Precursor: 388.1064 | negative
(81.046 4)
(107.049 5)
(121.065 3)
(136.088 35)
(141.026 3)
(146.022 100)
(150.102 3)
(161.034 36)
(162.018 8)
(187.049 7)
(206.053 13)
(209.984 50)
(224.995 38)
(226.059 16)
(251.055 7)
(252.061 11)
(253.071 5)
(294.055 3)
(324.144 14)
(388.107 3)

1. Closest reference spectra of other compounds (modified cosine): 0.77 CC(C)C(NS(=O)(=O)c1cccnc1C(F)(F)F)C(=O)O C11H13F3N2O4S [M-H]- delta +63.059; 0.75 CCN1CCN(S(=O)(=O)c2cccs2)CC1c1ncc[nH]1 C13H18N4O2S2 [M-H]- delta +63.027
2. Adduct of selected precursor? [M-H]-
3. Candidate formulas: C15H18F3N5O2S (+0.9 ppm), C20H15F4N3O (-3.7 ppm), C15H26Cl2FNO5 (-9.1 ppm); 135 CHNOPSFCl formulas within 10 ppm
4. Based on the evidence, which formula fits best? C15H18F3N5O2S
5. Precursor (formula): C15H17F3N5O2S-
6. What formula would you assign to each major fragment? 224.995 C6H4F3N2O2S-, 209.984 C6H3F3NO2S-, 150.102 C8H12N3-, 146.022 C6H3F3N-, 136.088 C7H10N3-, 81.046 C4H5N2-
7. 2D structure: CCN1CCN(S(=O)(=O)c2ccc(C(F)(F)F)nc2)CC1c1ncc[nH]1
8. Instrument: Bruker timsTOF Pro 2
9. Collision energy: 40 eV
10. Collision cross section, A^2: 178.1
